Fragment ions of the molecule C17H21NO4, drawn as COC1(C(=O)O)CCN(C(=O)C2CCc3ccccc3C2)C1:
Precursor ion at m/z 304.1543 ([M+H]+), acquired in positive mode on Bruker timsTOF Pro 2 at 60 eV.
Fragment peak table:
**S, >30%** 91.0549 [C7H7+]	131.0860 [C10H11+]
**M, 5-30%** 100.0764 [C5H10NO+]	115.0547 [C9H7+]	116.0625 [C9H8+]	129.0704 [C10H9+]
**W, <5%** 86.0608 [C4H8NO+]	103.0551 [C8H7+]	128.0622 [C10H8+]
